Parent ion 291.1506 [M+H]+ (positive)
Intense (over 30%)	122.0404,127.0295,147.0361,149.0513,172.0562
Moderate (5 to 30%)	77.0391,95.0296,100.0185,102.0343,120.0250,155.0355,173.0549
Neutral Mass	290.1431
Formula	C16H19FN2O2
Fragments	172.0562 C11H7FN+, 149.0513 C8H6FN2+, 147.0361 C8H4FN2+
Smiles	N#Cc1c(F)cccc1N1CCCC1C1COCCC1O
Name	2-fluoro-6-[2-(4-hydroxyoxan-3-yl)pyrrolidin-1-yl]benzonitrile
Instrument	Bruker timsTOF Pro 2
Collision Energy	60 eV
Ccs	163.2
